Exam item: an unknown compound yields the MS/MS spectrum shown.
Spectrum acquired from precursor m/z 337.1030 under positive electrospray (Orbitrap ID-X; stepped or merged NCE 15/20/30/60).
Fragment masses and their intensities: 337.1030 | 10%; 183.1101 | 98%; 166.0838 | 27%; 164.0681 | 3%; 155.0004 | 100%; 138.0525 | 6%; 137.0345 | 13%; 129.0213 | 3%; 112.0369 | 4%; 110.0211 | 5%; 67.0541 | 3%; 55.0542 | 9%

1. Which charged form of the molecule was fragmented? [M+H]+
2. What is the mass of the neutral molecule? 336.0965
3. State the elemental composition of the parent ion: C13H17ClF3N4O+
4. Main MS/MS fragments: 183.1101 C7H14F3N2+; 166.0838 C7H11F3N+; 155.0004 C6H4ClN2O+; 138.0525 C5H7F3N+; 129.0213 C5H6ClN2+; 112.0369 C3H5F3N+; 110.0211 C3H3F3N+; 55.0542 C4H7+
5. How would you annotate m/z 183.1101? C7H14F3N2+
6. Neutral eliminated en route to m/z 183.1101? C6H3ClN2O
7. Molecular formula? C13H16ClF3N4O
8. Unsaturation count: 6
9. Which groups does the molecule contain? tertiary amine, urea, pyridine, pyrrolidine, trifluoromethyl, aryl chloride
10. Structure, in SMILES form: O=C(NCC1CCN(CC(F)(F)F)C1)Nc1cncc(Cl)c1
